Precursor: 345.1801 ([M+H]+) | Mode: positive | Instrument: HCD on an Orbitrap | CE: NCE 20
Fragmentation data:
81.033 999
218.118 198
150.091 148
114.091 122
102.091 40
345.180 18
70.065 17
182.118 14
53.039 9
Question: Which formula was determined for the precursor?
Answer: C19H25N2O4+
Question: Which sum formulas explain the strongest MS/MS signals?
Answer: 218.118 C13H16NO2+; 150.091 C9H12NO+; 114.091 C6H12NO+; 102.091 C5H12NO+; 81.033 C5H5O+
Question: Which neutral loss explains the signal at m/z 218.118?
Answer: C6H9NO2
Question: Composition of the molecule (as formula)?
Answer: C19H24N2O4
Question: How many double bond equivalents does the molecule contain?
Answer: 9
Question: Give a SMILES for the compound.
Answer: CCOc1ccccc1NC(=O)N(Cc1ccco1)C1CCOCC1
